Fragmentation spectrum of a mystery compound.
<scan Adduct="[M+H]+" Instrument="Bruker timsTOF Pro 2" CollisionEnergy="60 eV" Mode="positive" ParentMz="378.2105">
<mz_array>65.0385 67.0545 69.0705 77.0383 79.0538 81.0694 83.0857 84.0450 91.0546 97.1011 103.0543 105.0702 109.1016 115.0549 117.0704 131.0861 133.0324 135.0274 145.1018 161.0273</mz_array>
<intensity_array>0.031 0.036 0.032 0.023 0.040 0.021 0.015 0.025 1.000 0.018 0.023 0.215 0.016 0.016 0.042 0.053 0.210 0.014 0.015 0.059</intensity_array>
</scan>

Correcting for [M+H]+, the parent compound comes out at 378.2105 - 1.0073 = 377.2032 Da.
Note: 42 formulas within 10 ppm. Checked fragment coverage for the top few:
C19H25F2N5O +1.3 ppm, 99%
C16H26F3N5O2 -1.7 ppm, 99%
C21H31NO3S +2.0 ppm, 100%
C22H24FN5 +4.4 ppm, 99%
C19H28FN5S -4.6 ppm, 100%
Fragment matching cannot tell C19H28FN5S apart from C21H31NO3S; the correct formula is C21H31NO3S (+2.0 ppm, RDBE 7).
The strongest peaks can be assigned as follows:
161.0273 C6H9O3S+, loss of C15H23N
133.0324 C5H9O2S+, loss of C16H23NO
131.0861 C10H11+, loss of C11H21NO3S
117.0704 C9H9+, loss of C12H23NO3S
105.0702 C8H9+, loss of C13H23NO3S
91.0546 C7H7+, loss of C14H25NO3S; benzyl/tropylium
79.0538 C6H7+, loss of C15H25NO3S
69.0705 C5H9+, loss of C16H23NO3S
67.0545 C5H7+, loss of C16H25NO3S
The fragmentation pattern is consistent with O=C(CC1CCS(=O)(=O)C1)NC(Cc1ccccc1)CC1CCCCC1, formula C21H31NO3S.
